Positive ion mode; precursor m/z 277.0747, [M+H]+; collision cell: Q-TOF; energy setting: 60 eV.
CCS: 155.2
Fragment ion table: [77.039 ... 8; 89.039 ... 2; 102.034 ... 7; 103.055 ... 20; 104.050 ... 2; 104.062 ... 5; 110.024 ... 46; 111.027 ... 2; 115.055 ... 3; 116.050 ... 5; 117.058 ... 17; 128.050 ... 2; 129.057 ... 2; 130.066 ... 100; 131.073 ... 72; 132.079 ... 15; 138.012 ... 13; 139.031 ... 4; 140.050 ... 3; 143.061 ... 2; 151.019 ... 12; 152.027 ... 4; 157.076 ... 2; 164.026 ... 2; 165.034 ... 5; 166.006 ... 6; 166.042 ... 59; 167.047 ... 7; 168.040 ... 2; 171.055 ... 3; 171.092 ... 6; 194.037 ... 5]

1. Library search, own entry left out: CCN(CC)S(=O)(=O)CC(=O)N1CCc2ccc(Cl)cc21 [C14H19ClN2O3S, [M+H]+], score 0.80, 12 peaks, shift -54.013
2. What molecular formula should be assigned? C14H13ClN2O2
3. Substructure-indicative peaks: 77.039 = phenyl
4. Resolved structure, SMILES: Cc1cc(C(=O)N2CCCc3cccc(Cl)c32)no1
